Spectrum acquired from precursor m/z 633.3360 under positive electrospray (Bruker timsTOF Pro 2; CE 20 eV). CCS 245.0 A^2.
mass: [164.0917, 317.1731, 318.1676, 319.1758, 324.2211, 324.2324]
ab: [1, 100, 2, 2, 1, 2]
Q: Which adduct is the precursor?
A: [2M+H]+
Q: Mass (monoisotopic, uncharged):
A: 316.1648
Q: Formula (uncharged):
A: C15H20N6O2
Q: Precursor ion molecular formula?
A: C30H41N12O4+
Q: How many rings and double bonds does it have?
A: 9
